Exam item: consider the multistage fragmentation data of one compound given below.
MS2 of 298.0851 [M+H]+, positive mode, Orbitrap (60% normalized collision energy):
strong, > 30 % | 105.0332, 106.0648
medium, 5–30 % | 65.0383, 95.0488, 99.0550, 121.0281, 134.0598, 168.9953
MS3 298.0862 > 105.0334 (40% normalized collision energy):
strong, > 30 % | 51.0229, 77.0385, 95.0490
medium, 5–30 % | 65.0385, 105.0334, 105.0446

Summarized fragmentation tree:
C12H16N3O4S+ -(C5H11N3O3S)-> C7H5O+
{"formula": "C12H15N3O4S", "smiles": "CNC(=O)c1cccc(S(=O)(=O)N2CCNC(=O)C2)c1"}
